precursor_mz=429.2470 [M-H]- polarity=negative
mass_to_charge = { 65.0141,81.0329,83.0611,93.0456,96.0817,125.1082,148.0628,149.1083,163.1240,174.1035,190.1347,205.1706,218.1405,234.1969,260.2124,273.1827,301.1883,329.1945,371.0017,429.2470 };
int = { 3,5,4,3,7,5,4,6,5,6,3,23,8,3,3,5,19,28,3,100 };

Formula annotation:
C19H30N10O2
Which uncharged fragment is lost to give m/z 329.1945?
C5H8O2
Anyone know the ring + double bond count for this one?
10
functional_groups:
carboxylic acid; tertiary amine
Top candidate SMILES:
CC(C)(C)n1cc(CN(Cc2cn(CC(=O)O)nn2)Cc2cn(C(C)(C)C)nn2)nn1
Compound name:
BTTAA
Instrument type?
Orbitrap ID-X
CE:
stepped or merged NCE 20/30/60
